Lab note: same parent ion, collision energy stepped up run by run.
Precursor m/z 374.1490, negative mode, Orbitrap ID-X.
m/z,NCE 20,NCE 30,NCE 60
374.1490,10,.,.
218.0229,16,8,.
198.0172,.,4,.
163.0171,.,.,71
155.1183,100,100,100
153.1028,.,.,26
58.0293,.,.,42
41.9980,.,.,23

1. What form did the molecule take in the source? [M-H]-
2. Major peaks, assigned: 218.0229 C9H4F4NO-, 163.0171 C7H3F4-, 155.1183 C8H15N2O-, 153.1028 C8H13N2O-, 58.0293 C2H4NO-, 41.9980 CNO-
3. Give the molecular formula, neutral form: C17H21F4N3O2
4. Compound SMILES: CC(=O)NCC1CCN(C(=O)NCc2ccc(F)cc2C(F)(F)F)CC1
